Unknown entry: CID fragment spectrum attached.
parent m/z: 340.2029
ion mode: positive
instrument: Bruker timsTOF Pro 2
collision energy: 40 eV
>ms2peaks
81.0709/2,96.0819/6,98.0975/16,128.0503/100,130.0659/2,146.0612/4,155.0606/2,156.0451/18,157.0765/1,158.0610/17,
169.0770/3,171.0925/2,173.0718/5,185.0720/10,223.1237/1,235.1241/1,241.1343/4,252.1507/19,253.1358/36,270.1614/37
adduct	[M+H]+
formula	C20H25N3O2
smiles	CCCC(=O)NCC1CCCN(C(=O)c2ccc3ccccc3n2)C1
name	N-{[1-(quinoline-2-carbonyl)piperidin-3-yl]methyl}butanamide
